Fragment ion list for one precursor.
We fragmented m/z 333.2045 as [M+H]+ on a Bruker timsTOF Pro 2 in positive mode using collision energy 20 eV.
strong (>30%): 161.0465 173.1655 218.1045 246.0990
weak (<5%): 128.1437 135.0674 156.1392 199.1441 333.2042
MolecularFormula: C16H24N6O2
Structural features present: amide, urea, pyridine
Which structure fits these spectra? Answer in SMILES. CC(C)(C)CNC(=O)C(C)(C)NC(=O)Nc1nc2ccccn2n1
Which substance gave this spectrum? N-(2,2-dimethylpropyl)-2-methyl-2-[({[1,2,4]triazolo[1,5-a]pyridin-2-yl}carbamoyl)amino]propanamide
